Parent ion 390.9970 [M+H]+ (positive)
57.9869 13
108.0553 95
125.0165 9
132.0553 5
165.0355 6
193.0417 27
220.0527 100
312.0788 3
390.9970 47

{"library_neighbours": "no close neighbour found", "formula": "C14H11BrN6OS", "groups": "benzene ring; pyrazole; aryl bromide", "smiles": "Cc1cc(-c2nnc3sc(COc4ccc(Br)cc4)nn23)n[nH]1", "instrument": "Orbitrap ID-X", "collision_energy": "NCE 20/30/60 merged"}
